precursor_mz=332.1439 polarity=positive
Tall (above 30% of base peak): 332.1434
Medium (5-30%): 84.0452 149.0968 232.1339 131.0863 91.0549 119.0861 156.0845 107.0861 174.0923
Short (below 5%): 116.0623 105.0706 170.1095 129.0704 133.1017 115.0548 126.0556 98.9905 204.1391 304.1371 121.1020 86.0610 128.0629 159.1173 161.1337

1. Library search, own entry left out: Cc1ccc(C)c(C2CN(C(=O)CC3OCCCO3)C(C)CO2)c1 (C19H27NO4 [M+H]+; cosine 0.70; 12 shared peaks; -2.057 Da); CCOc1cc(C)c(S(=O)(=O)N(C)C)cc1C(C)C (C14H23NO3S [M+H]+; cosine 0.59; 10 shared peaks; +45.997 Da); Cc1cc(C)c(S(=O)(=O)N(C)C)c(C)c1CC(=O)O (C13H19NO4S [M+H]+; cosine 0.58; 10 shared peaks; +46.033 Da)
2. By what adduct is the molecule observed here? [M+H]+
3. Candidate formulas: C12H16F3N7O (-0.7 ppm), C17H21N3O2S (+3.6 ppm), C14H25ClF3NS (+5.4 ppm), C9H25N5O4S2 (+5.5 ppm), C12H21F4N3OS (+7.5 ppm); 52 CHNOPSFCl formulas within 10 ppm
4. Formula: C17H21N3O2S
5. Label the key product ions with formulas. 232.1339 C14H18NO2+; 174.0923 C11H12NO+; 149.0968 C10H13O+; 131.0863 C10H11+; 119.0861 C9H11+; 107.0861 C8H11+; 91.0549 C7H7+; 84.0452 C4H6NO+
6. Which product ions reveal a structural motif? 91.0549 = benzyl/tropylium
7. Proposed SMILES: Cc1ccc(C)c(C2CN(C(=O)c3snnc3C)C(C)CO2)c1
8. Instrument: Bruker timsTOF Pro 2
9. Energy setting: 20/40/60 eV combined
